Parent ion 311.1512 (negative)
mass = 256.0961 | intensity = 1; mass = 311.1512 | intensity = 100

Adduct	[M-H]-
Formula	C17H20N4O2
Smiles	O=C(Nc1cnn(CC2CC2)c1)c1ccc(C(=O)N(C)C)cc1
Instrument	Orbitrap ID-X
Collision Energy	20% (normalized)
